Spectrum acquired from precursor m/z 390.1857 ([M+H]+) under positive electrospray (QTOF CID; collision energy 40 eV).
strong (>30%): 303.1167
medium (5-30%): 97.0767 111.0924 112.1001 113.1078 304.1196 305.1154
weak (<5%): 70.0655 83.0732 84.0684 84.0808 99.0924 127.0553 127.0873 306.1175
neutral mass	389.1773
precursor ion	C20H28N3O3S+
formula	C20H27N3O3S
smiles	CCCNC(=O)C(C)N1CCN(S(=O)(=O)c2ccc3ccccc3c2)CC1
name	2-[4-(naphthalene-2-sulfonyl)piperazin-1-yl]-N-propylpropanamide
